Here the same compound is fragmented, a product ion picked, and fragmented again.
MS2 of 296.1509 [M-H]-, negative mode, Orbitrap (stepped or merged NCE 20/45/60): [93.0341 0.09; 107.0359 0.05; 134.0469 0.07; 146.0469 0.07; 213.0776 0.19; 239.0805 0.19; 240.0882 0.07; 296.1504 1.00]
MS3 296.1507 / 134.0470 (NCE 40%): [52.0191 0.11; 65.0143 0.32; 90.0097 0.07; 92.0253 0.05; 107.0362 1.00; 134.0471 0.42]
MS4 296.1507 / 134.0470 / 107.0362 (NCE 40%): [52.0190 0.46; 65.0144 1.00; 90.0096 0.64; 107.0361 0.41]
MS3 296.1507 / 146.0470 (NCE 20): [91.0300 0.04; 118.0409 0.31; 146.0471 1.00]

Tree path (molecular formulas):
C16H18N5O-, minus C11H14O gives C5H4N5-, minus CHN gives C4H3N4-
C16H18N5O-, minus C10H14O gives C6H4N5-
Q: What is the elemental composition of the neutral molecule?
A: C16H19N5O
Q: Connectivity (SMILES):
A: CC(C)(C)n1nc(Cc2ccccc2O)c2c(N)ncnc21
Q: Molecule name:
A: 2OH-BNPP1
